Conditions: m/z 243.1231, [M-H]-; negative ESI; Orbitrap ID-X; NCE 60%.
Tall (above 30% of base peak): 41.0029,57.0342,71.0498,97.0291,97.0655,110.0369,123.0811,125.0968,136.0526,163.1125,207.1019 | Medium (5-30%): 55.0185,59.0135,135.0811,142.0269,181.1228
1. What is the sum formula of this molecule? C12H20O5
2. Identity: 4-Oxododecanedioic acid
3. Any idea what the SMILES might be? O=C(O)CCCCCCCC(=O)CCC(=O)O
4. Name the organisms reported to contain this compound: Fusarium fujikuroi
